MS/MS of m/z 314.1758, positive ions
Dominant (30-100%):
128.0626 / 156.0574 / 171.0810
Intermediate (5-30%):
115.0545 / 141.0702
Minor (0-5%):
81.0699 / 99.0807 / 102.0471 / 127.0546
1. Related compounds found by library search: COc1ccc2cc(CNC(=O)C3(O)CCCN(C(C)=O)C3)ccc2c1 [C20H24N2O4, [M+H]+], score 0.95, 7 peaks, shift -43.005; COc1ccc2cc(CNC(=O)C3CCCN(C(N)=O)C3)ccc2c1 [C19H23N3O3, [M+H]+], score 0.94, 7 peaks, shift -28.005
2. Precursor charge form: [M+H]+
3. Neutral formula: C19H23NO3
4. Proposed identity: 2-(7-methoxynaphthalen-1-yl)-N-(3-methyloxan-3-yl)acetamide
5. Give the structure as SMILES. COc1ccc2cccc(CC(=O)NC3(C)CCCOC3)c2c1
6. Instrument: Bruker timsTOF Pro 2
7. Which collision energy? 60 eV
8. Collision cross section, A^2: 170.0
